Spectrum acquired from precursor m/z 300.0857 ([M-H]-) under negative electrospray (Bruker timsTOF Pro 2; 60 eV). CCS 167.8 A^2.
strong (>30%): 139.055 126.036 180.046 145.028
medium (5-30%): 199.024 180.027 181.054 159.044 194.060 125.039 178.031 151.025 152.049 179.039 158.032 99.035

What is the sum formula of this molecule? C14H14F3NO3. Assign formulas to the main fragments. 194.060 C13H8NO-; 180.027 C9H4F2NO-; 159.044 C8H6F3-; 145.028 C7H4F3-. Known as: 1-[methyl({[3-(trifluoromethyl)phenyl]methyl})carbamoyl]cyclopropane-1-carboxylic acid. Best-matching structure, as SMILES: CN(Cc1cccc(C(F)(F)F)c1)C(=O)C1(C(=O)O)CC1.
